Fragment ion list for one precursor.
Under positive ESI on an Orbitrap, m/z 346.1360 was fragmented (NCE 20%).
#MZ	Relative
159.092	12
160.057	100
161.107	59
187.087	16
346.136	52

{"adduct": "[M+H]+", "neutral_mass": "345.1289", "precursor_ion": "C18H18F2N3O2+", "fragments": "187.087 C11H11N2O+; 161.107 C10H13N2+; 160.057 C7H8F2NO+", "formula": "C18H17F2N3O2", "rdbe": "11", "groups": "urea; benzene ring; indole", "smiles": "CCn1cc(NC(=O)Nc2ccc(OC(F)F)cc2)c2ccccc21"}
